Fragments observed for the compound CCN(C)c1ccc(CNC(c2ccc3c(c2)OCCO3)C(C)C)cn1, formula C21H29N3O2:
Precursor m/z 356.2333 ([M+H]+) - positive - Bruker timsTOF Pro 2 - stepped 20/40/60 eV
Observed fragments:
s (>30%) | 151.1236 [C9H15N2+],206.1179 [C12H16NO2+],356.2339 [C21H30N3O2+]
m (5-30%) | 109.0766 [C6H9N2+],121.0765 [C7H9N2+],123.0921 [C7H11N2+],149.0600 [C9H9O2+]
w (<5%) | 92.0496 [C6H6N+],93.0576 [C6H7N+],94.0652 [C6H8N+],122.0967 [C8H12N+],135.0923 [C8H11N2+],137.1078 [C8H13N2+],149.1074 [C9H13N2+],150.1151 [C9H14N2+]
Collision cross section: 183.5
